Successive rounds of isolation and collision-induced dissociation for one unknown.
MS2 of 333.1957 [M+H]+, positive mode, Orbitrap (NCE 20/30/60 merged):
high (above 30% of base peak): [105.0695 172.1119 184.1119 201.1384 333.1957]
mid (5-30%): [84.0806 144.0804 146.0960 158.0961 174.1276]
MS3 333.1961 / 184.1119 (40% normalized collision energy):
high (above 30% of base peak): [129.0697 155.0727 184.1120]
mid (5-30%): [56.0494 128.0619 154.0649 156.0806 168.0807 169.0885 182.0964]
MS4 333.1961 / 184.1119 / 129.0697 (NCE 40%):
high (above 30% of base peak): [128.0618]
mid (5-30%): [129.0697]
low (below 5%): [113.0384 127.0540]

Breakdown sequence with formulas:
C22H25N2O+, minus C9H11NO gives C13H14N+, minus C3H5N gives C10H9+
1. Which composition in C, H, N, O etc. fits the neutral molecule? C22H24N2O
2. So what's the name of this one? 1-(1-ETHYL-1,3,4,6-TETRAHYDRO-5H-AZEPINO[5,4,3-CD]INDOL-5-YL)-2-(2-METHYLPHENYL)-1-ETHANONE
3. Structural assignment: CCn1cc2c3c(cccc31)CN(C(=O)Cc1ccccc1C)CC2
